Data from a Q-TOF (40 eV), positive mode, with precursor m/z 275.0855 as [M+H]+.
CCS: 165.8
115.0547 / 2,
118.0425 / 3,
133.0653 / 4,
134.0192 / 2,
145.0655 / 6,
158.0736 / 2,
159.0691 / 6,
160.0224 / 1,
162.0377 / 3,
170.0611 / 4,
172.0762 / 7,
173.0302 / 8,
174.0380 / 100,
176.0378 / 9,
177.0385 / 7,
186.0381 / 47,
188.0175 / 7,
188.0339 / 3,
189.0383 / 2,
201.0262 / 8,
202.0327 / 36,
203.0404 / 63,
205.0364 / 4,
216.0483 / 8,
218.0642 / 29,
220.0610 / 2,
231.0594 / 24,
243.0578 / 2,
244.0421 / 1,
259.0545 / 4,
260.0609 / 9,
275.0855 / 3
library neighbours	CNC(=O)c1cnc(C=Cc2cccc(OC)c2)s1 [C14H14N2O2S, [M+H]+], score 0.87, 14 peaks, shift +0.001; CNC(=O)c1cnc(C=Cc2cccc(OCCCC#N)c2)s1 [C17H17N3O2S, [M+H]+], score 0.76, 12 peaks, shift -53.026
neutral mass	274.0776
candidate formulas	C14H14N2O2S (+2.3 ppm), C8H17Cl2FN4O (+6.9 ppm), C6H10F4N6O2 (-7.0 ppm); 39 CHNOPSFCl formulas within 10 ppm
formula	C14H14N2O2S
fragments	260.0609 C13H12N2O2S+, 231.0594 C12H11N2OS+, 218.0642 C12H12NOS+, 203.0404 C11H9NOS+, 202.0327 C11H8NOS+, 201.0262 C11H7NOS+, 186.0381 C11H8NS+, 174.0380 C10H8NS+
smiles	CNC(=O)c1cnc(C=Cc2ccc(OC)cc2)s1
